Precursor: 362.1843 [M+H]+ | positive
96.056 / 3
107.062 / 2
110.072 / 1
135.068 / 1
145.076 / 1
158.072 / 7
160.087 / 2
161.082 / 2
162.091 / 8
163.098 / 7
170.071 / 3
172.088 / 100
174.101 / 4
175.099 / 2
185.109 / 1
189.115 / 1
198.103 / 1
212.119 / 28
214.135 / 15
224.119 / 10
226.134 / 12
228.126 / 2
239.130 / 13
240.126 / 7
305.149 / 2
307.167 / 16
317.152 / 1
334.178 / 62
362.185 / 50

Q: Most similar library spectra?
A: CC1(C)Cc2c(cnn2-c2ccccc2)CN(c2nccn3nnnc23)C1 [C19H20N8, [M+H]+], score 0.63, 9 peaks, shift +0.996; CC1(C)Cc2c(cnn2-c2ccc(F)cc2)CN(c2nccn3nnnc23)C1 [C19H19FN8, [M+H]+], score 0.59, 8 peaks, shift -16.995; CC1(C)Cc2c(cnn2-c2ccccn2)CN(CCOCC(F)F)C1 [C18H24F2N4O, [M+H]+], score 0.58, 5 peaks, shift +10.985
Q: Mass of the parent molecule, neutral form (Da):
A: 361.1763
Q: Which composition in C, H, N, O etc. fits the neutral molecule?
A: C18H19N9
Q: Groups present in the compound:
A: pyridine; pyrazole
Q: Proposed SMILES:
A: CC1(C)Cc2c(cnn2-c2ccccn2)CN(c2nccn3nnnc23)C1
Q: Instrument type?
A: Bruker timsTOF Pro 2
Q: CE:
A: 20 eV
Q: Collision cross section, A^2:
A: 183.9
